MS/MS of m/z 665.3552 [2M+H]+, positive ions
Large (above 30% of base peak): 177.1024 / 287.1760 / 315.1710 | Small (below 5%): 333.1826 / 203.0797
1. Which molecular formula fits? C18H24N2O4
2. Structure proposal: CCC(CC)(CC(=O)Nc1cccc(N2CCCC2=O)c1)C(=O)O
3. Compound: 2,2-diethyl-3-{[3-(2-oxopyrrolidin-1-yl)phenyl]carbamoyl}propanoic acid
4. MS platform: Bruker timsTOF Pro 2
5. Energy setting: 40 eV
6. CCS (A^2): 248.7
